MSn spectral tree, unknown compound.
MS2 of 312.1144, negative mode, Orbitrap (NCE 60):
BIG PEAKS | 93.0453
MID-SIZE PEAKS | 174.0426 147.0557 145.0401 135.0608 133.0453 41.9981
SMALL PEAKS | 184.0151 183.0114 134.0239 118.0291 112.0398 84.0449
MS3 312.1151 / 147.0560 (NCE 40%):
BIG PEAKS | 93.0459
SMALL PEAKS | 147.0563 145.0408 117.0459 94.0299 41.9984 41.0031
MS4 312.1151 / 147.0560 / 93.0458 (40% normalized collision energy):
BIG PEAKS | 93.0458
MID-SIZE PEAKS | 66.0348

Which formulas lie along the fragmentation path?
C17H15FN3O2-, minus C9H8FNO gives C8H7N2O-, minus C3H2O gives C5H5N2-
{"adduct": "[M-H]-", "formula": "C17H16FN3O2", "smiles": "CN1C(=O)CC(C(=O)Nc2ccncc2)C1c1ccc(F)cc1"}
